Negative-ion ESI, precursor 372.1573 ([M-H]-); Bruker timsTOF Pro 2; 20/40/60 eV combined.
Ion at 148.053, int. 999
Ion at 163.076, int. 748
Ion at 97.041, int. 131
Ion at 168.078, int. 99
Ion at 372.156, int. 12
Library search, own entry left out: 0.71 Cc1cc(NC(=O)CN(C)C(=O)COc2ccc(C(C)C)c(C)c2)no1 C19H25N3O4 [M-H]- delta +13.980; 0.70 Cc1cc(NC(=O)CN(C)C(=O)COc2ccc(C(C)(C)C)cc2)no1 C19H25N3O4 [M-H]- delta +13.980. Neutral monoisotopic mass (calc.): 373.1638. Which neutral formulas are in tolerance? C12H29ClN5O4P (0.0 ppm), C11H25ClFN7O4 (+1.4 ppm), C19H23N3O5 (+2.2 ppm); 75 CHNOPSFCl formulas within 10 ppm. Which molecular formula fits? C19H23N3O5. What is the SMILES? CC=Cc1ccc(OCC(=O)N(C)CC(=O)Nc2cc(C)on2)c(OC)c1.
